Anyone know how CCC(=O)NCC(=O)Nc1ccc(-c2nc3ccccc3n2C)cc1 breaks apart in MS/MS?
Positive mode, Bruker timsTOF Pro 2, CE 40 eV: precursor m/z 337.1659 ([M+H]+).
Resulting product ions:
[[224.1189,100%] <C14H14N3+>;[225.1175,23%];[236.1189,53%] <C15H14N3+>;[250.0973,13%] <C15H12N3O+>;[262.1344,7%];[280.1446,11%];[281.1399,42%] <C16H17N4O+>;[337.1657,7%] <C19H21N4O2+>]
